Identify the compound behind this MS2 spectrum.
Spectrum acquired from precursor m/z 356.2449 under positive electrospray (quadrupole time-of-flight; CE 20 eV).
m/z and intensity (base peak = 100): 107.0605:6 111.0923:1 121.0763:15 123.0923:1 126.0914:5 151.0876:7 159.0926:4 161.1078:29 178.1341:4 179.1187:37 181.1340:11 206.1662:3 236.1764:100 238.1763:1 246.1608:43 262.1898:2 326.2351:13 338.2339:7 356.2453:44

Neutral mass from [M+H]+: 356.2449 - 1.0073 = 355.2376 Da.
Formula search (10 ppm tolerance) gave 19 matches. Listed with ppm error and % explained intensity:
C20H29N5O +1.2 ppm, 93%
C17H30FN5O2 -2.1 ppm, 78%
C18H34N3O2P -3.5 ppm, 77%
Fragments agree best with C20H29N5O, which has 9 rings plus double bonds and a +1.2 ppm error.
Fragment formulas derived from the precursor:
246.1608 C14H20N3O+, loss of C6H10N2
236.1764 C13H22N3O+, loss of C7H8N2
179.1187 C10H15N2O+, loss of C10H15N3
161.1078 C10H13N2+, loss of C10H17N3O
121.0763 C7H9N2+, loss of C13H21N3O
Candidate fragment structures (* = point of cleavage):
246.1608 *C1OCCC1NC1CCN(c2ccccn2)CC1
179.1187 *C1CCOC1c1c(C)nn(C)c1C
161.1078 *C1CCN(c2ccccn2)CC1
Verdict: Cc1nn(C)c(C)c1C1OCCC1NC1CCN(c2ccccn2)CC1 (formula C20H29N5O).
